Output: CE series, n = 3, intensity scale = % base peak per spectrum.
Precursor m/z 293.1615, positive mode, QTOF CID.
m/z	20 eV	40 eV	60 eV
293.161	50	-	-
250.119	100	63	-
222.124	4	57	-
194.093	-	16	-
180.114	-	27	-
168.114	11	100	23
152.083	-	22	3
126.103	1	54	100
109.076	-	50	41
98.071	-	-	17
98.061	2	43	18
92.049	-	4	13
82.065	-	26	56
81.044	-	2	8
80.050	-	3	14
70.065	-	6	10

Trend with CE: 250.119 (C12H16N3O3+) dominant early, 126.103 (C6H12N3+) dominant late.
Give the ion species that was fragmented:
[M+H]+
Which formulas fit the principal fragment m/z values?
250.119 C12H16N3O3+, 222.124 C11H16N3O2+, 194.093 C9H12N3O2+, 180.114 C9H14N3O+, 168.114 C8H14N3O+, 152.083 C7H10N3O+, 126.103 C6H12N3+, 109.076 C6H9N2+
Formula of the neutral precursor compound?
C14H20N4O3
In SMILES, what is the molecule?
Cc1nc(C2CCN(C(=O)C3CC(=O)N(C)C3)CC2)no1
